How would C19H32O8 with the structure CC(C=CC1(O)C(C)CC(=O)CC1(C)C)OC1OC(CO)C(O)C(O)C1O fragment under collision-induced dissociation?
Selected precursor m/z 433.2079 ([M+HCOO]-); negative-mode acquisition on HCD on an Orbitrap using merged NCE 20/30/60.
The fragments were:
433.207 (23), 387.201 (33, C19H31O8-), 225.149 (34, C13H21O3-), 161.046 (17, C6H9O5-), 153.092 (11, C9H13O2-), 138.069 (5, C8H10O2-), 113.024 (6, C5H5O3-), 101.024 (8, C4H5O3-), 89.024 (5, C3H5O3-), 85.029 (3, C4H5O2-), 73.029 (3, C3H5O2-), 71.014 (8, C3H3O2-), 59.014 (7, C2H3O2-), 44.998 (100, CHO2-)
